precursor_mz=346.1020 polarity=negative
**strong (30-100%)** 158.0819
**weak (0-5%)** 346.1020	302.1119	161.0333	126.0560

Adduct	[M-H]-
Neutral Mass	347.1093
Formula	C14H16F3N3O4
Smiles	COCC1(C(=O)O)CCN(C(=O)Nc2ccc(C(F)(F)F)nc2)C1
Instrument	Orbitrap ID-X, MSn scans merged into one pseudo-MS2
Collision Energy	NCE 15/20/40/60 merged
